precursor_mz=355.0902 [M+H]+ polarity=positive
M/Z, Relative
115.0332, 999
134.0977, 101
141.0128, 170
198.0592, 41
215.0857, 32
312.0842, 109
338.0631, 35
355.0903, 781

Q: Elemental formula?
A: C14H18N4O3S2
Q: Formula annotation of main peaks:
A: 338.0631 C14H16N3O3S2+; 215.0857 C9H15N2O2S+; 198.0592 C9H12NO2S+; 141.0128 C5H5N2OS+; 115.0332 C4H7N2S+
Q: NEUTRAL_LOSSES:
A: H3N (ammonia) to 338.0631
Q: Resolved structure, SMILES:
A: Cc1cnc(NC(=O)NCc2ccc(S(=O)(=O)N(C)C)cc2)s1
Q: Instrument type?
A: Bruker timsTOF Pro 2
Q: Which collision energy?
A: 20 eV
Q: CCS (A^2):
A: 176.8
